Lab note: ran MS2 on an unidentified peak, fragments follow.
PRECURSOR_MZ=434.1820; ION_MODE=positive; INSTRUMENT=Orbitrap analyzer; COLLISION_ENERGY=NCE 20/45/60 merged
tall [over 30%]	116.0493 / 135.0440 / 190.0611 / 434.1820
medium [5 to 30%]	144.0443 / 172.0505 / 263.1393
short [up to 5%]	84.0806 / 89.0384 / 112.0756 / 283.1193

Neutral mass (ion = [M+H]+): 434.1820 - 1.0073 = 433.1747 Da.
Within 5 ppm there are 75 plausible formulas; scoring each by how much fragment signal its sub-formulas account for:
C23H23N5O4 -0.6 ppm, 100%
C14H25FN9O4P -0.9 ppm, 100%
C19H27F3N3O3P +1.2 ppm, 100%
C18H24ClN9O2 +1.3 ppm, 100%
C17H24N9O3P +1.7 ppm, 100%
Rather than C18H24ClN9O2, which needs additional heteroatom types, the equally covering C23H23N5O4 is selected (-0.6 ppm, RDBE 15).
Major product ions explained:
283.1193 C15H15N4O2+, loss of C8H9NO2
263.1393 C14H19N2O3+, loss of C9H5N3O
172.0505 C9H6N3O+, loss of C14H18N2O3
144.0443 C9H6NO+, loss of C14H18N4O3
135.0440 C8H7O2+, loss of C15H17N5O2; methylenedioxybenzyl or methoxybenzoyl
116.0493 C8H6N+, loss of C15H18N4O4
89.0384 C7H5+, loss of C16H19N5O4
Suggested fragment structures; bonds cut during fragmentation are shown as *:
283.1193 *C(=O)C1CCCN(C(=O)c2cc(-c3ccncc3)n[nH]2)C1
263.1393 *N1CCCC(C(=O)NCc2ccc3c(c2)OCO3)C1
172.0505 *C(=O)c1cc(-c2ccncc2)n[nH]1
135.0440 *Cc1ccc2c(c1)OCO2
The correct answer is N-[(2H-1,3-BENZODIOXOL-5-YL)METHYL]-1-[5-(PYRIDIN-4-YL)-1H-PYRAZOLE-3-CARBONYL]PIPERIDINE-3-CARBOXAMIDE, C23H23N5O4, SMILES O=C(NCc1ccc2c(c1)OCO2)C1CCCN(C(=O)c2cc(-c3ccncc3)n[nH]2)C1.
